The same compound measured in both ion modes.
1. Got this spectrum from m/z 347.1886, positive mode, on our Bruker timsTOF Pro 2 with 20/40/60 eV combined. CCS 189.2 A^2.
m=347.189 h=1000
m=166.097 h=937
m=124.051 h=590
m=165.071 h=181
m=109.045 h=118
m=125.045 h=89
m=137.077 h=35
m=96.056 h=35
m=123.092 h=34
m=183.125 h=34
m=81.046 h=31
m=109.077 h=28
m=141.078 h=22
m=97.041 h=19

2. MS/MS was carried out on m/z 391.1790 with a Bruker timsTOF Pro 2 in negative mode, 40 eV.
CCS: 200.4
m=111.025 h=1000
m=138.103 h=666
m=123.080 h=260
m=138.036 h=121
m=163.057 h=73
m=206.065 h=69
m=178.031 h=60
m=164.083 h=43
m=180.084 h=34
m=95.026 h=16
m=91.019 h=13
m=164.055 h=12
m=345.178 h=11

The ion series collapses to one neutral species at 346.1813 from 347.1886 as [M+H]+; 346.1808 from 391.1790 as [M+HCOO]-.
{"formula": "C18H23FN4O2", "fragments": "from the [M+HCOO]- precursor, 178.031 C9H5FNO2-; 163.057 C10H8FO-; 138.103 C7H12N3-; 138.036 C7H5FNO-; 111.025 C6H4FO-", "name": "1-(8-fluoro-2,3,4,5-tetrahydro-1-benzoxepin-5-yl)-3-[1-methyl-3-(propan-2-yl)-1H-pyrazol-4-yl]urea", "smiles": "CC(C)c1nn(C)cc1NC(=O)NC1CCCOc2cc(F)ccc21"}
